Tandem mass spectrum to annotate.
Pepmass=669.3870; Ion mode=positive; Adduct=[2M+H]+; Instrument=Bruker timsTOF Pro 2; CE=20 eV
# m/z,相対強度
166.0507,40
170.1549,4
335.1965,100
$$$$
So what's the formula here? C18H26N2O4. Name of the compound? N-{3-ethoxyspiro[3.4]octan-1-yl}-2-(4-hydroxy-6-methyl-2-oxo-1,2-dihydropyridin-1-yl)acetamide. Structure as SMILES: CCOC1CC(NC(=O)Cn2c(C)cc(O)cc2=O)C12CCCC2.
